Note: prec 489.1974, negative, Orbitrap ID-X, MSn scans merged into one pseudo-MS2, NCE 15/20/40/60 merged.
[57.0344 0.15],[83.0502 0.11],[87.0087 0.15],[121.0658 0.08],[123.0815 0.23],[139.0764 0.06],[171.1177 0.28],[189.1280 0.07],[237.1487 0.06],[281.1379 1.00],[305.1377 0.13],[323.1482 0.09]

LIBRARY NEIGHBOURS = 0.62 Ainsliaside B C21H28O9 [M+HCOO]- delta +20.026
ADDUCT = [M+HCOO]-
CANDIDATE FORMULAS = C15H25FN10O5 (-0.3 ppm), C21H32O10 (-0.8 ppm), C14H31F2N8O2PS (-1.0 ppm), C23H35ClFO3P (-1.0 ppm); 81 CHNOPSFCl formulas within 5 ppm
FORMULA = C21H32O10
CLASS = Lipids and lipid-like molecules > Prenol lipids > Sesquiterpenoids
GROUPS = ester; alcohol; glycoside
SMILES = CC(C=CC1(O)C2(C)COC1(C)CC(O)C2)=CC(=O)OC1OC(CO)C(O)C(O)C1O
